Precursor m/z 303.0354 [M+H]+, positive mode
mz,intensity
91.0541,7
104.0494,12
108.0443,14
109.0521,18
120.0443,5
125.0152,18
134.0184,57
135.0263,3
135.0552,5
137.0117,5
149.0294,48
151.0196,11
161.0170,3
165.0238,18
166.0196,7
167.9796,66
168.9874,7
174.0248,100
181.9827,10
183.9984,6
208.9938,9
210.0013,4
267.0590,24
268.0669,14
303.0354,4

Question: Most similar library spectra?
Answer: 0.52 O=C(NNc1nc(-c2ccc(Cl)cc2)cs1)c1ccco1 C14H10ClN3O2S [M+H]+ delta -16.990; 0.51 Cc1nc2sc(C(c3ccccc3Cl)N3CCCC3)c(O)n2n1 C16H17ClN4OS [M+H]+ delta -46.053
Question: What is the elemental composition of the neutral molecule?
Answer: C15H11ClN2OS
Question: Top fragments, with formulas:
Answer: 268.0669 C15H12N2OS+; 267.0590 C15H11N2OS+; 208.9938 C9H6ClN2S+; 174.0248 C9H6N2S+; 161.0170 C8H5N2S+; 125.0152 C7H6Cl+; 108.0443 C6H6NO+
Question: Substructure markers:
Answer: 125.0152 = chlorobenzyl
Question: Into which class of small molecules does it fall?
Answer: Benzenoids > Benzene and substituted derivatives > Aniline and substituted anilines
Question: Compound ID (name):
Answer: SKI II
Question: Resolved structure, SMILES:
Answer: N(c1ccc(O)cc1)c1nc(-c2ccc(Cl)cc2)cs1
Question: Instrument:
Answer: Orbitrap ID-X
Question: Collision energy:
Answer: NCE 60
